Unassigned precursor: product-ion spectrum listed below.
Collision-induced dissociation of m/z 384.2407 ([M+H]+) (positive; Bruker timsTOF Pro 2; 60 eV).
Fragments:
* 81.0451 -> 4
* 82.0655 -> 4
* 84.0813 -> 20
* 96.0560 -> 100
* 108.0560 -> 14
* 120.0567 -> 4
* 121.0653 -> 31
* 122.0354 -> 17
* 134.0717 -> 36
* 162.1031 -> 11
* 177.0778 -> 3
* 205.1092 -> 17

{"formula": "C21H29N5O2", "smiles": "COc1ccc(CCC(C)NC(=O)N2CCC(Nc3cccnn3)CC2)cc1"}
